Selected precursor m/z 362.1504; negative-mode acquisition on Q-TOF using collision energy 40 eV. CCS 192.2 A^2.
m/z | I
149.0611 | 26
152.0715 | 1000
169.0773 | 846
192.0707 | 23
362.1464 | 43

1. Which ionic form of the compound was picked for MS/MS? [M-H]-
2. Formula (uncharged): C21H21N3O3
3. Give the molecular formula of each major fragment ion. 169.0773 C11H9N2-, 152.0715 C8H10NO2-
4. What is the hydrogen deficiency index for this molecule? 13
5. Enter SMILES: O=C(CN1C(=O)C2CCCCC2C1=O)Nc1ccc(-c2ccccc2)cn1
